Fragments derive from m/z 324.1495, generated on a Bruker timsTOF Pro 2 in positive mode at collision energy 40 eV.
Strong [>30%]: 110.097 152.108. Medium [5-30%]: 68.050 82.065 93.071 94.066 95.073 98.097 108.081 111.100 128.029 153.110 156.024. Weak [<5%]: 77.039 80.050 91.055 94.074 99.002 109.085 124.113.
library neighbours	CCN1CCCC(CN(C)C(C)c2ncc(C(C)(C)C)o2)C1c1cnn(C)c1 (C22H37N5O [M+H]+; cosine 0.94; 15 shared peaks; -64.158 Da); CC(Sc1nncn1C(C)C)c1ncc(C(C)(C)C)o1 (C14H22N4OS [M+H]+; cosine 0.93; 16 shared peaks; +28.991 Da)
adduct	[M+H]+
candidate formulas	C14H18F5N3 (+0.4 ppm), C14H21N5O2S (+1.9 ppm), C8H21ClF3N7O (-8.0 ppm); 36 CHNOPSFCl formulas within 10 ppm
formula	C14H21N5O2S
fragments	152.108 C9H14NO+, 110.097 C7H12N+, 108.081 C7H10N+
rdbe	7
smiles	Cc1nnc(SC(C)c2ncc(C(C)(C)C)o2)n1CC(N)=O
